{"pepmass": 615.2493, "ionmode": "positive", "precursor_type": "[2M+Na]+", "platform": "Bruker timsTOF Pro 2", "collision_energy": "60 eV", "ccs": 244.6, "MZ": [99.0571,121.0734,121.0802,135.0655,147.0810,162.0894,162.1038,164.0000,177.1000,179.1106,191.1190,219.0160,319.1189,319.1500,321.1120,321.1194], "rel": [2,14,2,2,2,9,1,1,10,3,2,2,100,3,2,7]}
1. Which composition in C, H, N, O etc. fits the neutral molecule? C15H21ClN2O2
2. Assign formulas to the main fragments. 177.1000 C8H14N2NaO+, 162.0894 C8H13NNaO+, 121.0734 C5H10N2Na+
3. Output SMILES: C(C)(Oc1cc(C)ccc1Cl)C(=O)N1CCC(N)CC1
